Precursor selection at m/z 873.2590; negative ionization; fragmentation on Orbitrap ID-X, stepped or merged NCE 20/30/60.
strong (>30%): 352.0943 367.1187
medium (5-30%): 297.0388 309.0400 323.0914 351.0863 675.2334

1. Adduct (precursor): [M+Cl]-
2. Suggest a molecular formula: C39H50O20
3. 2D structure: COc1ccc(-c2oc3c(CC=C(C)C)c(OC4OC(CO)C(O)C(O)C4O)cc(O)c3c(=O)c2OC2OC(C)C(O)C(OC3OC(CO)C(O)C(O)C3O)C2O)cc1
4. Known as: Epimedin A1
